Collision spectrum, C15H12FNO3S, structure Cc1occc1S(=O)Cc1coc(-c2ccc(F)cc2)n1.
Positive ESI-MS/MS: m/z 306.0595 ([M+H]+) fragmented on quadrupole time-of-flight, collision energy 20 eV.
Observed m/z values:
176.051;100 C10H7FNO+
177.058;64
148.056;35 C9H7FN+
121.045;32
123.024;16
113.006;13 C5H5OS+
288.050;6 C15H11FNO2S+
258.093;2
